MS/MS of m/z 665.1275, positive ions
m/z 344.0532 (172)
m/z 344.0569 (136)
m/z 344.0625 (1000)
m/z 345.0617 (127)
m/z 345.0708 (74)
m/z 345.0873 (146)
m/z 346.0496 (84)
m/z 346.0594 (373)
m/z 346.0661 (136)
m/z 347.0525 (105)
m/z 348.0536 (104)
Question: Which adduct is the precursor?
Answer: [2M+Na]+
Question: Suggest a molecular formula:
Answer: C15H16ClN3OS
Question: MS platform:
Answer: Bruker timsTOF Pro 2
Question: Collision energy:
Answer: 40 eV
Question: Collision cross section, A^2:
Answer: 252.9
